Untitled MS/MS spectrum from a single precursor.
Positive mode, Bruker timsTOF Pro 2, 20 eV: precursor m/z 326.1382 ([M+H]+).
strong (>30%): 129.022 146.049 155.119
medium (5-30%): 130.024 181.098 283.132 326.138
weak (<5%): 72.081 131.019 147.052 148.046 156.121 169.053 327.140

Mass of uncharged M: 325.1306
Peak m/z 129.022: C5H6ClN2+
What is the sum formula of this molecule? C14H20ClN5O2
How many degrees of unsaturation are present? 7
SMILES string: Cn1cc(Cl)c(CNC(=O)NCC2CC(=O)N(C3CC3)C2)n1
